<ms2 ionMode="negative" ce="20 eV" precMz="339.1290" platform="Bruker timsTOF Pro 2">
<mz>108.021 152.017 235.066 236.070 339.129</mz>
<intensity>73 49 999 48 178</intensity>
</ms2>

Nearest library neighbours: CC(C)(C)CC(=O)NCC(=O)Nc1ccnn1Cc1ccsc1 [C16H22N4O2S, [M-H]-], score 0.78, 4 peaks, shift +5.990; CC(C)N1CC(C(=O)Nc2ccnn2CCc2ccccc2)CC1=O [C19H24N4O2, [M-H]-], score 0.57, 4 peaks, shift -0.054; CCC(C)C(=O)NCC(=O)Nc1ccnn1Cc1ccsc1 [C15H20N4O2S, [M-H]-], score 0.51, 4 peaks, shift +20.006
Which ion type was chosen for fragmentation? [M-H]-
Neutral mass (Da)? 340.1358
Possible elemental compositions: C13H23F2N2O4P (-0.2 ppm), C18H20N4OS (+1.5 ppm), C18H25FOS2 (+9.4 ppm); 61 CHNOPSFCl formulas within 10 ppm
Anyone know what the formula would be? C18H20N4OS
Fragmentation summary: 235.066 C10H11N4OS-; 152.017 C7H6NOS-; 108.021 C4H2N3O-
Product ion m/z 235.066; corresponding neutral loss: C8H8
Deduced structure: CCc1nc(CC(=O)Nc2ccnn2CCc2ccccc2)cs1
State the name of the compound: 2-(2-ethyl-1,3-thiazol-4-yl)-N-[1-(2-phenylethyl)-1H-pyrazol-5-yl]acetamide
